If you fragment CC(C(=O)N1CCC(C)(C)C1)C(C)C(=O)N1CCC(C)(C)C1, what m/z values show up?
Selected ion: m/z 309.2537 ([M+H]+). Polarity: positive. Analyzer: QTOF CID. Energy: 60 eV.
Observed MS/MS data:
mz,intensity,formula
83.086,90,C6H11+
84.082,44,C5H10N+
97.066,25,C6H9O+
98.097,44,C6H12N+
126.092,100,C7H12NO+
128.072,35,C6H10NO2+
154.160,37,C10H20N+
210.151,25,C12H20NO2+
